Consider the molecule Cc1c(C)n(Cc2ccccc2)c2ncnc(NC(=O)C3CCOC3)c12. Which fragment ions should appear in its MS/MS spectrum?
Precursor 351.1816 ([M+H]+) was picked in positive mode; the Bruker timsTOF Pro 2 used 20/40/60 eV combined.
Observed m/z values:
91.055 -- 245 C7H7+;
147.067 -- 46;
161.083 -- 104 C8H9N4+;
162.090 -- 142;
221.095 -- 30;
236.119 -- 121 C15H14N3+;
253.145 -- 347 C15H17N4+;
254.144 -- 65;
260.127 -- 28 C13H16N4O2+;
265.145 -- 81 C16H17N4+;
279.125 -- 78 C16H15N4O+;
351.183 -- 999 C20H23N4O2+
